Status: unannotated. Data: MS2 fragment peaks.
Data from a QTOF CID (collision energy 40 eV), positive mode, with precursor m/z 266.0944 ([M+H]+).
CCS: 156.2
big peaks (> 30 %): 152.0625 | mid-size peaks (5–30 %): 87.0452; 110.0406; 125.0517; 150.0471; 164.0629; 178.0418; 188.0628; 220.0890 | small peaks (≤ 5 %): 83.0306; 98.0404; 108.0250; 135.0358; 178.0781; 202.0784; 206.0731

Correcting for [M+H]+, the parent compound comes out at 266.0944 - 1.0073 = 265.0871 Da.
24 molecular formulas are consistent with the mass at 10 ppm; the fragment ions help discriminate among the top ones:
C12H12FN3O3 +3.2 ppm, 96%
C10H9F2N7 -6.1 ppm, 80%
C15H11N3O2 +7.5 ppm, 64%
C20H11N -7.6 ppm, 66%
C7H15N5O4S +10.0 ppm, 71%
Scoring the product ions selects C12H12FN3O3 (mass error +3.2 ppm, RDBE 8).
How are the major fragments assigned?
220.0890 C11H11FN3O+, loss of formic acid (or H2O + CO) (CH2O2)
188.0628 C10H7FN3+, loss of C2H6O3
178.0418 C8H5FN3O+, loss of C4H8O2
164.0629 C8H7FN3+, loss of C4H6O3
152.0625 C7H7FN3+, loss of C5H6O3
150.0471 C7H5FN3+, loss of C5H8O3
87.0452 C4H7O2+, loss of C8H6FN3O
Structural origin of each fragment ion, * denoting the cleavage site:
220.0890 *CCCC(=O)Nc1n[nH]c2cc(F)ccc12
178.0418 *C(=O)Nc1n[nH]c2cc(F)ccc12
152.0625 *Nc1n[nH]c2cc(F)ccc12
150.0471 *Nc1n[nH]c2cc(F)ccc12
We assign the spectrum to 4-[(6-fluoro-1H-indazol-3-yl)carbamoyl]butanoic acid, formula C12H12FN3O3, SMILES O=C(O)CCCC(=O)Nc1n[nH]c2cc(F)ccc12.
